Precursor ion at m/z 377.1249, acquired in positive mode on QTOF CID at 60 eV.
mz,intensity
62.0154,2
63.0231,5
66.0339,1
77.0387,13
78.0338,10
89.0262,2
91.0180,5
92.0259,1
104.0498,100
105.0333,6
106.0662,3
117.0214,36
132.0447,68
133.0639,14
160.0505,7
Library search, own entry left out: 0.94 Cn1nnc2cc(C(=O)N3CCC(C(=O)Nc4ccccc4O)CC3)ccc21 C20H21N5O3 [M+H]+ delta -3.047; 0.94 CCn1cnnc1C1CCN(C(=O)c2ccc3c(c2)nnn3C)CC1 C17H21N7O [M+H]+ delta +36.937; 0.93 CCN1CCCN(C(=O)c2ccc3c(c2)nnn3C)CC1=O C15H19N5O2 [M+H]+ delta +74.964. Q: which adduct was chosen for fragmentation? [M+H]+. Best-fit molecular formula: C20H16N4O4. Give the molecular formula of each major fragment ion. 160.0505 C8H6N3O+; 105.0333 C7H5O+; 77.0387 C6H5+. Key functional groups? carboxylic acid; amide; benzene ring. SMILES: c1ccc2c(NC(=O)c3ccc4c(c3)nnn4C)ccc(OCC(=O)O)c2c1.
